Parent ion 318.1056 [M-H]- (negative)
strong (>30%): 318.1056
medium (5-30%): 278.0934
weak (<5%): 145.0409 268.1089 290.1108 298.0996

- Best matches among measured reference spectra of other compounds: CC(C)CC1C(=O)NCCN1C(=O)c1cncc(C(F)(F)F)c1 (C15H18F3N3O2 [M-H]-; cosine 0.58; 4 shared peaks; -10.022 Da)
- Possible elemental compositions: C16H15F2N3O2 (-1.1 ppm), C7H17F3N7O2P (-1.5 ppm), C11H16ClF2N7 (+1.6 ppm), C19H14FN3O (+2.5 ppm), C17H19FNO2P (-2.7 ppm); 28 CHNOPSFCl formulas within 5 ppm
- Candidate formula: C16H15F2N3O2
- Peak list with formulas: 278.0934 C16H12N3O2-
- Unsaturation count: 10
- SMILES: O=C(c1cc2ccncc2c(=O)[nH]1)N1CCC2(CC1)CC2(F)F
- Which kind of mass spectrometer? Orbitrap ID-X
- Energy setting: NCE 20%
